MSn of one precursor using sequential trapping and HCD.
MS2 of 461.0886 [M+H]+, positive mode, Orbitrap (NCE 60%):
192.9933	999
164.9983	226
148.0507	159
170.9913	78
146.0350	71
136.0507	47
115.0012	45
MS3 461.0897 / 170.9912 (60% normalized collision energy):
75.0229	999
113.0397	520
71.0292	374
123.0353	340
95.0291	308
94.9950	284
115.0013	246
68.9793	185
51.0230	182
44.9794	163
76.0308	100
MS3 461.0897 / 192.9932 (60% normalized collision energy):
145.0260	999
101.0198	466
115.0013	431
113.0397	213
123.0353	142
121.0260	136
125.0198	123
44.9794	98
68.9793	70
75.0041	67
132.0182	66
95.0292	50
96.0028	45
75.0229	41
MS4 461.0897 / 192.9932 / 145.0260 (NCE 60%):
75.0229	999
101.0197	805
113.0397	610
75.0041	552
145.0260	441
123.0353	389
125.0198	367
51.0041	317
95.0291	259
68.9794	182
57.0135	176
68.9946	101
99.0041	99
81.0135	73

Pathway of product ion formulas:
C21H16F3N4O3S+, minus C14H12F2N4O gives C7H4FO2S+
C21H16F3N4O3S+, minus C14H12N4O2 gives C7H4F3OS+, minus OS gives C7H4F3+
Formula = C21H15F3N4O3S
Class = Trifluoromethylbenzenes
Smiles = c1n[nH]c2ncc(C(=O)NCc3ccc(S(=O)(=O)c4cccc(C(F)(F)F)c4)cc3)cc12
